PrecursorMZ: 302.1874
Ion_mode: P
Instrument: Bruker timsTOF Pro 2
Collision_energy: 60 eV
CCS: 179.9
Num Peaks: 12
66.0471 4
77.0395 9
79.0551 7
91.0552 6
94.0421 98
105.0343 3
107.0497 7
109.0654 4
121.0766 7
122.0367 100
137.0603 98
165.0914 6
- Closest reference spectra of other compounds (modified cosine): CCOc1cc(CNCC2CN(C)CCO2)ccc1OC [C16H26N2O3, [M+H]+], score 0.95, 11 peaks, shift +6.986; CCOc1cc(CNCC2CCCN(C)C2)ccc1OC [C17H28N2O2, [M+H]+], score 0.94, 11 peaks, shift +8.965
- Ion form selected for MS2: [M+H]+
- What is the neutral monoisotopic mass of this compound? 301.1790
- Formula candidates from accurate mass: C17H23N3O2 (+3.6 ppm), C14H27ClF3N (+5.7 ppm), C12H23F4N3O (+8.0 ppm); 17 CHNOPSFCl formulas within 10 ppm
- Empirical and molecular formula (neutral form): C17H23N3O2
- Parent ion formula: C17H24N3O2+
- What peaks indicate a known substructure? 107.0497 = hydroxybenzyl; 91.0552 = benzyl/tropylium; 77.0395 = phenyl
- 2D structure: CCOc1cc(CNC2CCCc3cn[nH]c32)ccc1OC
